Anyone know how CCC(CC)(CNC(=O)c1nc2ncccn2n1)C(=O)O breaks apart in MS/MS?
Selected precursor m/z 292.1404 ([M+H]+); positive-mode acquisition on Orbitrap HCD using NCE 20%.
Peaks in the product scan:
>30%	164.0566 [C6H6N5O+] / 246.1348 [C12H16N5O+]
5-30%	274.1298 [C13H16N5O2+]
<5%	176.0567 [C7H6N5O+]
